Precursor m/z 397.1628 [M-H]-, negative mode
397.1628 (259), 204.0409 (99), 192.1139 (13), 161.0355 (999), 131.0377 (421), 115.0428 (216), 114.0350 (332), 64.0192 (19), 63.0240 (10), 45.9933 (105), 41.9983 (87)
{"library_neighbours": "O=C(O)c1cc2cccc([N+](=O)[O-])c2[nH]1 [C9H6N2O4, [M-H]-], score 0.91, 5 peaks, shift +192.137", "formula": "C19H22N6O4", "precursor_ion": "C19H21N6O4-", "fragments": "161.0355 C8H5N2O2-, 131.0377 C8H5NO-, 114.0350 C8H4N-", "groups": "amide; nitro; benzene ring; indole; pyrazole", "smiles": "C(=O)(NCCC(=O)NCCCc1cn[nH]c1C)c1cc2cccc([N+](=O)[O-])c2[nH]1", "instrument": "Orbitrap ID-X, MSn scans merged into one pseudo-MS2", "collision_energy": "stepped or merged NCE 20/30/40/45/60"}
